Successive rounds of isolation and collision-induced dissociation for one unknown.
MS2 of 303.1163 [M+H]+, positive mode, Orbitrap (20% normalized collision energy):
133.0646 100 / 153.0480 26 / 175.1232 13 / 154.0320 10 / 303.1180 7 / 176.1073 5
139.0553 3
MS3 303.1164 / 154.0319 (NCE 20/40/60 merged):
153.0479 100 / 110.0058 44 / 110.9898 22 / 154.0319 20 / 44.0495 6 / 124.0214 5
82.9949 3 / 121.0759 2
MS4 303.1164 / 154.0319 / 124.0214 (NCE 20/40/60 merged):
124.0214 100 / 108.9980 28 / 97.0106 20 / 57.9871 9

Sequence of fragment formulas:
C16H19N2O2S+, minus C9H11NO gives C7H8NOS+, minus CH2O gives C6H6NS+
FORMULA: C16H18N2O2S
SMILES: Cc1ccc(C(=O)NCCNC(=O)c2cccs2)cc1C
